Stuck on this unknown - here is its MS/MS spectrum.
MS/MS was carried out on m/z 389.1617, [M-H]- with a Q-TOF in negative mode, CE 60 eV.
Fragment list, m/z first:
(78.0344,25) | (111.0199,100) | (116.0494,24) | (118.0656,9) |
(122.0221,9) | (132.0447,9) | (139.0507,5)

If [M-H]- is correct, the neutral compound is 389.1617 + 1.0073 = 390.1690 Da.
112 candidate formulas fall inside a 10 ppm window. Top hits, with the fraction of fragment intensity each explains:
C12H20F2N10O3 +0.5 ppm, 100%
C22H22N4O3 -0.5 ppm, 100%
C14H26N6O5S +1.1 ppm, 100%
Tie-break: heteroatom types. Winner C22H22N4O3 (-0.5 ppm, RDBE 14); runner-up C12H20F2N10O3 needs more element kinds.
Major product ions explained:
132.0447 C8H6NO-, loss of C14H15N3O2
118.0656 C8H8N-, loss of C14H13N3O3
116.0494 C8H6N-, loss of C14H15N3O3
111.0199 C4H3N2O2-, loss of C18H18N2O
78.0344 C5H4N-, loss of C17H17N3O3
Fragment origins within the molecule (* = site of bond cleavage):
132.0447 *Cc1ccccc1NC(*)=O
118.0656 *N1CCc2ccccc21
116.0494 *N1CCc2ccccc21
This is N-{2-[(2,3-dihydro-1H-indol-1-yl)methyl]phenyl}-6,8-dioxo-5,7-diazaspiro[3.4]octane-2-carboxamide (C22H22N4O3): O=C1NC(=O)C2(CC(C(=O)Nc3ccccc3CN3CCc4ccccc43)C2)N1
